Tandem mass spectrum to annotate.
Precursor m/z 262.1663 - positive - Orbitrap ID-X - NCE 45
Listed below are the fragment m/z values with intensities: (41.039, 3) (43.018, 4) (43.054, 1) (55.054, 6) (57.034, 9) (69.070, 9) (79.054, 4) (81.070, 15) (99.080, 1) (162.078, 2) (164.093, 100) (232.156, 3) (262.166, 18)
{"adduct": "[M+H]+", "fragments": "164.093 C7H10N5+, 81.070 C6H9+, 69.070 C5H9+", "formula": "C13H19N5O", "smiles": "CN(C)c1ncnc2c1ncn2CC1CCCOC1"}
